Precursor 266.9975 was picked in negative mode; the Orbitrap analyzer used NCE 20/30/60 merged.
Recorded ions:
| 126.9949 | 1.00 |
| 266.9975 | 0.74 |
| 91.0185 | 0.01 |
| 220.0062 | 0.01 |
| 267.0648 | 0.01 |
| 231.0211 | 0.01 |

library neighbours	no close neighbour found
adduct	[M-H]-
neutral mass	268.0058
formula	C13H10Cl2O2
rdbe	8
smiles	c1c(Cl)ccc(O)c1Cc1cc(Cl)ccc1O
name	Dichlorophen
